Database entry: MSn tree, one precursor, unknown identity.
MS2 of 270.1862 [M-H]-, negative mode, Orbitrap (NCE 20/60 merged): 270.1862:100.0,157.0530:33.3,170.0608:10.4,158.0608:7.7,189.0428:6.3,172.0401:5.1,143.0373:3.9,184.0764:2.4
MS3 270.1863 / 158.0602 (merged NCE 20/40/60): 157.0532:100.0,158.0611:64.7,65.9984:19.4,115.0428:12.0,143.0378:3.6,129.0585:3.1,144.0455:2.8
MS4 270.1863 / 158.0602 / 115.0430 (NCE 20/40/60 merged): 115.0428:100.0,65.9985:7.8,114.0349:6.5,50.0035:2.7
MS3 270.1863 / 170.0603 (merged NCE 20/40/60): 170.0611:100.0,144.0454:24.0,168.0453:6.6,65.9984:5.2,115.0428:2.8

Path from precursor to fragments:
C18H24NO-, minus C8H16 gives C10H8NO-, minus C2H3O gives C8H5N-
C18H24NO-, minus C7H16 gives C11H8NO-
- Elemental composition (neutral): C18H25NO
- Elucidated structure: C(CCCCCCC)Cc1cc(=O)c2ccccc2[nH]1
- Name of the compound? 2-Nonylquinolin-4(1h)-One
